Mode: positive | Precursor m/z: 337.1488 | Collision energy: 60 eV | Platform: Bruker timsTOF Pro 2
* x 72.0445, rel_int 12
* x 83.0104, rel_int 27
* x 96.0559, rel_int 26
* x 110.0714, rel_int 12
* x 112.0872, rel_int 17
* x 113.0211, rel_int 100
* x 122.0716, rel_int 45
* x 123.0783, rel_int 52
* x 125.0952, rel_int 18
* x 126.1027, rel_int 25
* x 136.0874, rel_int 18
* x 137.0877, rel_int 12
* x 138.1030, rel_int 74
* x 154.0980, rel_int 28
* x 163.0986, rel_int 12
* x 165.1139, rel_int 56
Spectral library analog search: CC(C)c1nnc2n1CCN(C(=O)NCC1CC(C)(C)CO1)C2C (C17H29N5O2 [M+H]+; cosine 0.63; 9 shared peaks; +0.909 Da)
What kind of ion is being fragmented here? [M+H]+
Exact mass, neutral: 336.1409
What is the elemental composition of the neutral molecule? C13H19F3N4O3
Formula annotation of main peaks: 165.1139 C8H13N4+, 138.1030 C7H12N3+, 113.0211 C3H4F3O+
Structural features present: amide, morpholine, trifluoromethyl
Top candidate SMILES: CC(C)c1n[nH]c(C2CN(C(=O)COCC(F)(F)F)CCO2)n1
